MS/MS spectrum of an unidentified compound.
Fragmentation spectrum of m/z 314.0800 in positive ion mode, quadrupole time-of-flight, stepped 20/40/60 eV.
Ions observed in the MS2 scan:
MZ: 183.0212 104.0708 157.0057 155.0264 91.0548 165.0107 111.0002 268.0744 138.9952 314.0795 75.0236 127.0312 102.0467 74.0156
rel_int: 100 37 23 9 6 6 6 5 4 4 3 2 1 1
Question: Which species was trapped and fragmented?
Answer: [M+H]+
Question: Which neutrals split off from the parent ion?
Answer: CH2O2 (formic acid (or H2O + CO)) to 268.0744
Question: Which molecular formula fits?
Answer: C14H16ClNO5
Question: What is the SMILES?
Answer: CC(C)(NC(=O)Cc1cc(Cl)c2c(c1)OCCO2)C(=O)O
